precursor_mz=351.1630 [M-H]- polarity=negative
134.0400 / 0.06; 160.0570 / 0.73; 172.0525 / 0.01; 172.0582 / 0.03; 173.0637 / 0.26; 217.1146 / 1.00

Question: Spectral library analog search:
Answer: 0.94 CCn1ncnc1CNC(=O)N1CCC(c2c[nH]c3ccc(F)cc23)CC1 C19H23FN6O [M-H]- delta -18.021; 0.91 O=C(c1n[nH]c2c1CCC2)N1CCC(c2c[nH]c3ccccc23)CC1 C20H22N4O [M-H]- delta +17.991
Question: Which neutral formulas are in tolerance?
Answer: C20H21FN4O (+1.0 ppm), C17H22F2N4O2 (-2.3 ppm), C11H24F4N4O4 (-8.8 ppm); 53 CHNOPSFCl formulas within 10 ppm
Question: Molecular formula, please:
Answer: C20H21FN4O
Question: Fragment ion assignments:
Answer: 217.1146 C13H14FN2-, 173.0637 C11H8FN-, 160.0570 C10H7FN-
Question: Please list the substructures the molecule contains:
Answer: amide; benzene ring; indole; piperidine; pyrazole; aryl fluoride
Question: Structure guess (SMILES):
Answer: O=C(c1n[nH]c2c1CCC2)N1CCC(c2c[nH]c3ccc(F)cc23)CC1
Question: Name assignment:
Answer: 3-(1-{1H,4H,5H,6H-cyclopenta[c]pyrazole-3-carbonyl}piperidin-4-yl)-5-fluoro-1H-indole
Question: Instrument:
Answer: Bruker timsTOF Pro 2
Question: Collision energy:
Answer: 60 eV
Question: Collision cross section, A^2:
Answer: 192.4
